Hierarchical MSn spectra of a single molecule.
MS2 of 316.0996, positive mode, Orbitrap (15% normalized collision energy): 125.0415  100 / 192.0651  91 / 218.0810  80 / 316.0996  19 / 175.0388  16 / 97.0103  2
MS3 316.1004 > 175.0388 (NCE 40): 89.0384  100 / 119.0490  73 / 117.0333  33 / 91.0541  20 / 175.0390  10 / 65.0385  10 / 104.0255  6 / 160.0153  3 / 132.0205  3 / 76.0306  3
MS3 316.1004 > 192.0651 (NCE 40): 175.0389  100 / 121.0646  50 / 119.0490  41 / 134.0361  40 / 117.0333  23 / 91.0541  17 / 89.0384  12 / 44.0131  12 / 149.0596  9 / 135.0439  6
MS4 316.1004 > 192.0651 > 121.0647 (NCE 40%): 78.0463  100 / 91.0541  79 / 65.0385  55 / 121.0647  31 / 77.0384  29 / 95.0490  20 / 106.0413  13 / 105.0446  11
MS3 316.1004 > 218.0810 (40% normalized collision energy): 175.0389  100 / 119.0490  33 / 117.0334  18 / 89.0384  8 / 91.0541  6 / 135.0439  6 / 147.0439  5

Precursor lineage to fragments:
C17H18NO3S+ -(C7H11NS)-> C10H7O3+
C17H18NO3S+ -(C7H8S)-> C10H10NO3+ -(C2HNO2)-> C8H9O+
C17H18NO3S+ -(C5H6S)-> C12H12NO3+
By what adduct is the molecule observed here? [M+H]+. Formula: C17H17NO3S. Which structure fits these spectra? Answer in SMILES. COc1cccc2cc(C(=O)NC(C)Cc3cccs3)oc12.
